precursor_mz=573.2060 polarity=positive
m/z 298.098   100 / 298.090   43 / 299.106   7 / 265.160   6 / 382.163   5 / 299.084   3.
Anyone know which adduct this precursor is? [2M+Na]+. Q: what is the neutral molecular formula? C14H17N3OS. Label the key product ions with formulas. 298.098 C14H17N3NaOS+. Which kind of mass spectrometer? Bruker timsTOF Pro 2. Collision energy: 20 eV. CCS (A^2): 237.3.
